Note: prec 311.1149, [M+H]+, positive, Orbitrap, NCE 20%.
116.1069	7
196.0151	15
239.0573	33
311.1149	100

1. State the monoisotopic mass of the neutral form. 310.1075
2. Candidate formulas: C10H20Cl2N6O (+0.2 ppm), C11H17F3N4OS (+0.3 ppm), C13H23FO3S2 (+1.2 ppm), C14H16F2N4S (+4.0 ppm), C16H22O2S2 (+4.8 ppm); 23 CHNOPSFCl formulas within 5 ppm
3. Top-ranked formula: C11H17F3N4OS
4. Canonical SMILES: CC1(C)CN(CCNc2nc(C(F)(F)F)ns2)CCO1
